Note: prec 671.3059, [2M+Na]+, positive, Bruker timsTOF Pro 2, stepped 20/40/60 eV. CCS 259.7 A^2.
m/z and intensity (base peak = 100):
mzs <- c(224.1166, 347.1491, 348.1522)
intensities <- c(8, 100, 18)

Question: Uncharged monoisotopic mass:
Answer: 324.1586
Question: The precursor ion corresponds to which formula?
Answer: C36H40N8NaO4+
Question: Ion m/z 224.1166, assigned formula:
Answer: C12H15N3Na+
Question: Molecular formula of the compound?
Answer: C18H20N4O2
Question: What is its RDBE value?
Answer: 11
Question: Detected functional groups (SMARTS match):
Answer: amide; benzene ring; imidazole
Question: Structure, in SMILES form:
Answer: N(C(=O)Cc1cc(C)on1)c1nc2ccccc2n1C1CCCC1
Question: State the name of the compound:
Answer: N-(1-cyclopentyl-1H-1,3-benzodiazol-2-yl)-2-(5-methyl-1,2-oxazol-3-yl)acetamide
